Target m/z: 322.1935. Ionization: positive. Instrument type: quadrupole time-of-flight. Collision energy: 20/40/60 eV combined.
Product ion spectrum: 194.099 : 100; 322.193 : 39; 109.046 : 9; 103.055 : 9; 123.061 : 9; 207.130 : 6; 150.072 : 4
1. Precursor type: [M+H]+
2. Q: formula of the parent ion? C17H25FN3O2+
3. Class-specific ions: 109.046 = fluorobenzyl
4. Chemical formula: C17H24FN3O2
5. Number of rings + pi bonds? 7
6. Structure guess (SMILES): NC1CCCN(C(=O)C(c2ccccc2F)N2CCOCC2)C1
7. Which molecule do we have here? 1-(3-aminopiperidin-1-yl)-2-(2-fluorophenyl)-2-(morpholin-4-yl)ethan-1-one
